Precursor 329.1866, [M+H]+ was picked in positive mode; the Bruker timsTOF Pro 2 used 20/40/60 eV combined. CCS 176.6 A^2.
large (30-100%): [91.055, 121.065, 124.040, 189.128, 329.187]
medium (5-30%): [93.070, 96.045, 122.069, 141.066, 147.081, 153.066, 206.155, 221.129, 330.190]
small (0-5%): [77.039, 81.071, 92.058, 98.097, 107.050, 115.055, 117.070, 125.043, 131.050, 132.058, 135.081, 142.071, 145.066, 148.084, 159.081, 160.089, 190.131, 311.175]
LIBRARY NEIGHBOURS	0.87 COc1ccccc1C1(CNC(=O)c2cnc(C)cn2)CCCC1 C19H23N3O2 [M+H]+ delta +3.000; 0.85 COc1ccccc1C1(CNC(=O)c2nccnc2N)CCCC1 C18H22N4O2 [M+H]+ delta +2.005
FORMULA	C19H24N2O3
FRAGMENTS	124.040 C6H6NO2+, 121.065 C8H9O+, 91.055 C7H7+
GROUPS	amide; methoxy; benzene ring; piperidine
SMILES	COc1ccccc1C1CCC(C)CN1C(=O)Cc1cc(C)on1
NAME	1-[2-(2-methoxyphenyl)-5-methylpiperidin-1-yl]-2-(5-methyl-1,2-oxazol-3-yl)ethan-1-one
